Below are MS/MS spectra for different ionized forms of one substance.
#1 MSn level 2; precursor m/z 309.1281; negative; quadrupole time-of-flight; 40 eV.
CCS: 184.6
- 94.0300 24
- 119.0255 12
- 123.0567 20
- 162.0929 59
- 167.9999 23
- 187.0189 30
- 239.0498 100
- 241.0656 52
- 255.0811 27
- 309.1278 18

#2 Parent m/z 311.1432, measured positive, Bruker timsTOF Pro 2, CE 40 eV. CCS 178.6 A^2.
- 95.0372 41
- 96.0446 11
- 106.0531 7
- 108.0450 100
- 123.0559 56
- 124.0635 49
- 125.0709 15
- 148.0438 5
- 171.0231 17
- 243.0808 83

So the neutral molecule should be 310.1354 from 309.1281 as [M-H]-; 310.1359 from 311.1432 as [M+H]+.
Deduce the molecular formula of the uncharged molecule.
C15H22N2O3S
List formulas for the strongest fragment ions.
from the [M-H]- precursor, 255.0811 C11H15N2O3S-; 241.0656 C10H13N2O3S-; 239.0498 C10H11N2O3S-; 162.0929 C10H12NO-; 94.0300 C5H4NO-
What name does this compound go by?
N-{[6-(cyclopentyloxy)pyridin-3-yl]methyl}-1-methylcyclopropane-1-sulfonamide
Enter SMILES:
CC1(S(=O)(=O)NCc2ccc(OC3CCCC3)nc2)CC1
